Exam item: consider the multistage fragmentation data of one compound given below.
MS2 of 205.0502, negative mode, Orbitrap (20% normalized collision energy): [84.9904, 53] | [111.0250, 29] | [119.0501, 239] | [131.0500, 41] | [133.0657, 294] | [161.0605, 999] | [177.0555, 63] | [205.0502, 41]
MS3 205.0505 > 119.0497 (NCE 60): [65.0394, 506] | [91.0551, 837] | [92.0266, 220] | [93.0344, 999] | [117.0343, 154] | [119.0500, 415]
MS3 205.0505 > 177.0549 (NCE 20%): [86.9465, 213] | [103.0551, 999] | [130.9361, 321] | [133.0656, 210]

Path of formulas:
C11H9O4- -(C3H2O3)-> C8H7O-
C11H9O4- -(CO)-> C10H9O3-
Question: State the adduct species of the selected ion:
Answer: [M-H]-
Question: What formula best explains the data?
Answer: C11H10O4
Question: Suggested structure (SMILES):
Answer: COc1cccc2c(C)c(C(=O)O)oc12
